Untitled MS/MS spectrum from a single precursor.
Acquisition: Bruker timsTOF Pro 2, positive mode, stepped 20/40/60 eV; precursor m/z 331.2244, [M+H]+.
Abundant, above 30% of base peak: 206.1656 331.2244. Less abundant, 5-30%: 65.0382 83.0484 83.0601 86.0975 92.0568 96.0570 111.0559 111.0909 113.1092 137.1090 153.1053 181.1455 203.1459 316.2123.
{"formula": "C17H26N6O", "smiles": "CC(C)c1cc(N2CCn3c(CCO)nnc3C2)nc(C(C)C)n1", "name": "2-{7-[2,6-bis(propan-2-yl)pyrimidin-4-yl]-5H,6H,7H,8H-[1,2,4]triazolo[4,3-a]pyrazin-3-yl}ethan-1-ol"}
